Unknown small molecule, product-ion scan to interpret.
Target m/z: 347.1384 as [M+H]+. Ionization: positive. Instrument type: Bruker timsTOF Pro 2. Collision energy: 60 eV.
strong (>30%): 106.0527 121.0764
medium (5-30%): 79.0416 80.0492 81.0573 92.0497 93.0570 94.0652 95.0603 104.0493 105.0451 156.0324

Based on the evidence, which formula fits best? C16H19ClN6O
Structure, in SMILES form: CN(C)c1ccnc(C(=O)N2CCN(c3ncncc3Cl)CC2)c1
